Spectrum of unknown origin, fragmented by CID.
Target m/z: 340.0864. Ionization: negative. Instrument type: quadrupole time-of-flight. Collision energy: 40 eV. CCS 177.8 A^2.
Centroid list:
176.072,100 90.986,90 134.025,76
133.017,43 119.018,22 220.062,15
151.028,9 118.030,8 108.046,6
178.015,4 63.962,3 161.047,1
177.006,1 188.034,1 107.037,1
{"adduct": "[M-H]-", "formula": "C15H19NO6S", "smiles": "CC(C)Oc1ccc(C(=O)O)cc1NC(=O)C1CCCS1(=O)=O", "name": "3-(1,1-dioxo-1lambda6-thiolane-2-amido)-4-(propan-2-yloxy)benzoic acid"}
